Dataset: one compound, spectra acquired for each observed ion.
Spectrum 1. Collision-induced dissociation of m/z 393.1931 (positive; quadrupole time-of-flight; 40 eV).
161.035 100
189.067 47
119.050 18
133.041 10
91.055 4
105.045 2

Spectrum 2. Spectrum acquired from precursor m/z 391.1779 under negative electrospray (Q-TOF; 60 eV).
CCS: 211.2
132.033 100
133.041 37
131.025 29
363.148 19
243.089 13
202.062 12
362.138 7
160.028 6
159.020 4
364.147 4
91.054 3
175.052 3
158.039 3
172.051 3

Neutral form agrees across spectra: 392.1858 from 393.1931 as [M+H]+, 392.1852 from 391.1779 as [M-H]-.
{"formula": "C22H24N4O3", "fragments": "from the [M-H]- precursor, 363.148 C20H19N4O3-; 243.089 C12H11N4O2-; 202.062 C10H8N3O2-; 132.033 C7H4N2O-; 131.025 C7H3N2O-", "smiles": "CCOc1nc2cc(C(=O)N3CCN(C(=O)c4ccc(C)cc4)CC3)ccc2[nH]1"}
